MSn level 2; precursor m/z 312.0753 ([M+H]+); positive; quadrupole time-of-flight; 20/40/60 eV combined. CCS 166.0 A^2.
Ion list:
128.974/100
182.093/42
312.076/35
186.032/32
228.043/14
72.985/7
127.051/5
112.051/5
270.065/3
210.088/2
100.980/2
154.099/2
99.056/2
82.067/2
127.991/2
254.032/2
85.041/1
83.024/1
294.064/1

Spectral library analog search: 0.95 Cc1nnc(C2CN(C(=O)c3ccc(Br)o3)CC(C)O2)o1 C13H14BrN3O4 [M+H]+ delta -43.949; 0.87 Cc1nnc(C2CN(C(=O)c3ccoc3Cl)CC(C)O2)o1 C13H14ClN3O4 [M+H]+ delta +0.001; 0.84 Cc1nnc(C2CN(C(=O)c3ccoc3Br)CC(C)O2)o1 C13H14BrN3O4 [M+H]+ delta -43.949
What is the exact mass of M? 311.0673
Which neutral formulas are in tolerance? C8H17ClF3N3O2S (-0.6 ppm), C9H15FN3O6P (-0.7 ppm), C13H14ClN3O4 (+2.4 ppm), C10H18Cl2F3NO2 (+4.4 ppm); 60 CHNOPSFCl formulas within 10 ppm
Formula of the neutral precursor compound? C13H14ClN3O4
Substructures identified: amide, morpholine, furan, aryl chloride
What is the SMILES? Cc1nnc(C2CN(C(=O)c3ccc(Cl)o3)CC(C)O2)o1
